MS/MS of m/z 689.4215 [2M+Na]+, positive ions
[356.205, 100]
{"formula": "C17H27N5O2", "fragments": "356.205 C17H27N5NaO2+", "rdbe": "7", "instrument": "Bruker timsTOF Pro 2", "collision_energy": "20 eV", "ccs": "273.5"}
